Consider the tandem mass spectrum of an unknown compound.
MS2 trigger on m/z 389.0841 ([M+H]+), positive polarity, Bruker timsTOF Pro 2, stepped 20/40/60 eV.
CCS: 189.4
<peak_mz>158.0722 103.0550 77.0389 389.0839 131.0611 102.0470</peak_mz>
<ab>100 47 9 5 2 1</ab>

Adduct [M+H]+ -> M = 389.0841 - 1.0073 = 388.0768 Da
Accurate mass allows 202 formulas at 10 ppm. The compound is C18H17ClN4O2S (+1.9 ppm, 12 rings plus double bonds).
The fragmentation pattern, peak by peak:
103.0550 C8H7+, loss of C10H11ClN4O2S
77.0389 C6H5+, loss of C12H13ClN4O2S; phenyl
Pieces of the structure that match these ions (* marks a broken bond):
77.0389 *c1ccccc1
Formula C18H17ClN4O2S - structure CN(Cc1cnn(-c2ccccc2)n1)C1CS(=O)(=O)c2ccc(Cl)cc21.
